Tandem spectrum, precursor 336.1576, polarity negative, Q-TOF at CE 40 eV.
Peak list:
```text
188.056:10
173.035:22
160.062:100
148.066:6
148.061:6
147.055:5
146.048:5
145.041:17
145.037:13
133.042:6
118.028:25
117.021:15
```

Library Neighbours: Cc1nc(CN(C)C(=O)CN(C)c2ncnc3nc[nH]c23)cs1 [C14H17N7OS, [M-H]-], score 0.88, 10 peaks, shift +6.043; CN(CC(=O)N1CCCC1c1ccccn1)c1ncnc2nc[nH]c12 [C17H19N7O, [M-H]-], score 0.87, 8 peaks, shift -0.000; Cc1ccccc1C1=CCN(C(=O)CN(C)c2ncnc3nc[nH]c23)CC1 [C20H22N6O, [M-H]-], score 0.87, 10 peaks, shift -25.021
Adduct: [M-H]-
Neutral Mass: 337.1651
Formula: C17H19N7O
Groups: amide; pyridine; imidazole; pyrimidine
Smiles: CN(CC(=O)N(Cc1ccccn1)C1CC1)c1ncnc2nc[nH]c12
